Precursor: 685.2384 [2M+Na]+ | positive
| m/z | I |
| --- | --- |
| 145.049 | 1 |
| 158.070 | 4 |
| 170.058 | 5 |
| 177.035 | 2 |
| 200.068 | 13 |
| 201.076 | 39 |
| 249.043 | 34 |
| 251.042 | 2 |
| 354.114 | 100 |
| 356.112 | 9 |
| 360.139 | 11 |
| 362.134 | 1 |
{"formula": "C18H21NO3S", "fragments": "354.114 C18H21NNaO3S+; 200.068 C10H11NNaO2+; 170.058 C9H9NNaO+", "smiles": "c1ccc(NC(=O)C(C)S(=O)Cc2cccc(C)c2)c(OC)c1", "instrument": "Bruker timsTOF Pro 2", "collision_energy": "20/40/60 eV combined", "ccs": "261.4"}
